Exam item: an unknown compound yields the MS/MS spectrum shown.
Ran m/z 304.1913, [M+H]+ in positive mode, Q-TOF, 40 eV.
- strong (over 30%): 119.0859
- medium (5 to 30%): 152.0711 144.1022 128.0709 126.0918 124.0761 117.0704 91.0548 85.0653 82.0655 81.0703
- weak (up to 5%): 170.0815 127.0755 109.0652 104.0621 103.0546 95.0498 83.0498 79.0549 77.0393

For [M+H]+ the neutral molecule weighs 304.1913 - 1.0073 = 303.1840.
12 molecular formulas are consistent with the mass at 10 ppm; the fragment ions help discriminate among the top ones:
C11H25N7OS -0.3 ppm, 77%
C18H25NO3 +1.9 ppm, 99%
C12H26N5O2P +5.3 ppm, 93%
C11H22FN7O2 +7.0 ppm, 92%
C16H24F3NO +10.0 ppm, 77%
Since C18H25NO3 explains more fragment intensity than any rival, it was chosen (+1.9 ppm, RDBE 7).
Which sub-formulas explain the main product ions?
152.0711 C8H10NO2+, loss of C10H16O
144.1022 C7H14NO2+, loss of C11H12O
126.0918 C7H12NO+, loss of C11H14O2
119.0859 C9H11+, loss of C9H15NO3
117.0704 C9H9+, loss of C9H17NO3
91.0548 C7H7+, loss of C11H19NO3; benzyl/tropylium
85.0653 C5H9O+, loss of C13H17NO2
82.0655 C5H8N+, loss of C13H18O3
81.0703 C6H9+, loss of C12H17NO3
Assign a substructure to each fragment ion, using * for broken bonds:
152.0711 *C(=O)CC1CCN(C(*)=O)CC1
144.1022 *N1CCC(CC(=O)O)CC1
119.0859 *C(C)c1ccccc1C
117.0704 *C(C)c1ccccc1C
Best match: 2-{1-[3-(2-methylphenyl)butanoyl]piperidin-4-yl}acetic acid (C18H25NO3), SMILES C1CN(C(=O)CC(C)c2ccccc2C)CCC1CC(=O)O
